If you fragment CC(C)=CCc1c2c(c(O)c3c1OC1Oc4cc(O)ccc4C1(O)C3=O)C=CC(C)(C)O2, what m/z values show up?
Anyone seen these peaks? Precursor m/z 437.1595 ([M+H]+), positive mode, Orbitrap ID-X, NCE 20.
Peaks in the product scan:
437.160 100 C25H25O7+
419.149 11 C25H23O6+
381.098 4 C21H17O7+
365.102 58 C21H17O6+
